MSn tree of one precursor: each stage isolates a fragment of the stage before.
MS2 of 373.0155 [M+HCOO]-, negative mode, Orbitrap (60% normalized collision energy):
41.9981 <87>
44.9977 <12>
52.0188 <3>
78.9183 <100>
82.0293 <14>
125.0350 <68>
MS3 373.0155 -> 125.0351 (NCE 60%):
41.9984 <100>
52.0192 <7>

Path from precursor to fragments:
C12H14BrN4O5- -(C7H9BrN2O3)-> C5H5N2O2-
formula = C11H13BrN4O3
smiles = Cn1cc(Br)cc(NC(=O)NC2(C(N)=O)CC2)c1=O
